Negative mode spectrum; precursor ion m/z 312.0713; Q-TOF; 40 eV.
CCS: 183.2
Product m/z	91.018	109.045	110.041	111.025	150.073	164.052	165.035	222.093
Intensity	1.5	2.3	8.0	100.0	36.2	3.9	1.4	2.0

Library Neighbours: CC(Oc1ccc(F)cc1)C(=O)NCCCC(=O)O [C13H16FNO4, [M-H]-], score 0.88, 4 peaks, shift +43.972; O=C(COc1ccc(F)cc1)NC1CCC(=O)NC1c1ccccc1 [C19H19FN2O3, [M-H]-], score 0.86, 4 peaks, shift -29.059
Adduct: [M-H]-
Neutral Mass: 313.0784
Candidate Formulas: C14H16FNO4S (+0.5 ppm), C11H16N5O2PS (+7.5 ppm), C8H16ClF4N3O3 (-9.8 ppm); 50 CHNOPSFCl formulas within 10 ppm
Formula: C14H16FNO4S
Smiles: CC(Oc1cccc(F)c1)C(=O)NC1(C(=O)O)CCSC1
Name: 3-[2-(3-fluorophenoxy)propanamido]thiolane-3-carboxylic acid
